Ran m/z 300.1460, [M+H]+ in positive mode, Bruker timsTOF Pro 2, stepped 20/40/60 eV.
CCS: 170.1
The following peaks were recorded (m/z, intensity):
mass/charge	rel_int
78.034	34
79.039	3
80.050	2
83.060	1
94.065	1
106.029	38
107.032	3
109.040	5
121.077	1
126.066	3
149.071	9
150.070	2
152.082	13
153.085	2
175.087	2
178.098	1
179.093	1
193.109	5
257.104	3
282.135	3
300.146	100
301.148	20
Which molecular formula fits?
C15H17N5O2
Molecular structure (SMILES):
COc1ccnc(N2CCN(C(=O)c3ccncc3)CC2)n1
